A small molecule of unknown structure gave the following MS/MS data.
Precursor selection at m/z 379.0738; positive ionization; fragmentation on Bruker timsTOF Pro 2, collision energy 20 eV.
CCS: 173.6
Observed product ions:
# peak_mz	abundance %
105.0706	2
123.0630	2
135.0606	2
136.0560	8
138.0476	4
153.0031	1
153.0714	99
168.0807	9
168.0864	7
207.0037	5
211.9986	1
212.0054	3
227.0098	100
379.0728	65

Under [M+H]+, neutral M equals 379.0738 - 1.0073 = 378.0665 Da.
Formula: C15H14F4N2O3S, +1.1 ppm, RDBE 8 (one of 183 candidates at 10 ppm).
Assigned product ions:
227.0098 C6H6F3N2O2S+, loss of C9H9FO
207.0037 C6H5F2N2O2S+, loss of C9H10F2O
153.0714 C9H10FO+, loss of C6H5F3N2O2S
138.0476 C8H7FO+, loss of C7H8F3N2O2S
136.0560 C8H7FN+, loss of C7H8F3NO3S
Likely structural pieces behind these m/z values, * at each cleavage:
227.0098 *NS(=O)(=O)c1ccc(C(F)(F)F)nc1
153.0714 *C(COC)c1ccc(F)cc1
138.0476 *OCC(*)c1ccc(F)cc1
136.0560 *CC(N*)c1ccc(F)cc1
Structure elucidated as COCC(NS(=O)(=O)c1ccc(C(F)(F)F)nc1)c1ccc(F)cc1; its formula is C15H14F4N2O3S.
